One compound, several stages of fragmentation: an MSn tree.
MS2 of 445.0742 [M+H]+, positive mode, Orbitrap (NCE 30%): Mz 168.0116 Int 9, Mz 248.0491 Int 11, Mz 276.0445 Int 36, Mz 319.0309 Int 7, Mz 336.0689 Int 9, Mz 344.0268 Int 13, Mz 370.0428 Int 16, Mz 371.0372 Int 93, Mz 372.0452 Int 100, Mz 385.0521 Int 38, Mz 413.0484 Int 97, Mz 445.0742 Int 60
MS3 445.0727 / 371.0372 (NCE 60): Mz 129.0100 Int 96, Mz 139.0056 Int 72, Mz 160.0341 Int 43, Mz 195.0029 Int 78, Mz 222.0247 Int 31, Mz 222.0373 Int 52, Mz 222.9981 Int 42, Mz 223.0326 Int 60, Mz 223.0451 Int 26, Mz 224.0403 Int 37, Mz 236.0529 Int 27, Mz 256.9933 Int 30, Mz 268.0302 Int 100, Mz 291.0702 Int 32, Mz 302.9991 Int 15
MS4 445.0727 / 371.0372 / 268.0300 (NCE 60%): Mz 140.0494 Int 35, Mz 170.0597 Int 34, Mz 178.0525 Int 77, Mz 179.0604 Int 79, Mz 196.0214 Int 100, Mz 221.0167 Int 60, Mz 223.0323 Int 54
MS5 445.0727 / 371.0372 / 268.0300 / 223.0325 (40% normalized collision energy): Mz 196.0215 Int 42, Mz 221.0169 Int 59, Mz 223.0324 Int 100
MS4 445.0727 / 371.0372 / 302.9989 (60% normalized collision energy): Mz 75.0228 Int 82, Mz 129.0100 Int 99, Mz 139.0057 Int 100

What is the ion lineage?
C20H18ClN4O4S+, minus C3H6O2 gives C17H12ClN4O2S+
Formula:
C20H17ClN4O4S
SMILES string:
C1(c2ccc(Cl)cc2)=NC(CC(=O)OC)c2nnc(C)n2-c2sc(C(=O)O)c(C)c21
Identity:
PROTAC BET-binding moiety 2
